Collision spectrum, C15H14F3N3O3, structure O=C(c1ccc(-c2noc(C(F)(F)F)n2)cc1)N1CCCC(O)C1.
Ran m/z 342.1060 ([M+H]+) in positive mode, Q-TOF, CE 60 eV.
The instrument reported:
[
68.9949,39 = CF3+
75.0232,30 = C6H3+
90.0345,62
116.0378,95
135.0358,19
144.0326,100
165.0266,18
241.0239,34 = C10H4F3N2O2+
]
